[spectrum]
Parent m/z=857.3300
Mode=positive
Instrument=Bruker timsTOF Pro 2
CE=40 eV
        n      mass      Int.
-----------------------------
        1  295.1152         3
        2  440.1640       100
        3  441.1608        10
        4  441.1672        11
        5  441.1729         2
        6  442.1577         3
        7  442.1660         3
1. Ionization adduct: [2M+Na]+
2. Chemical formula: C21H27N3O4S
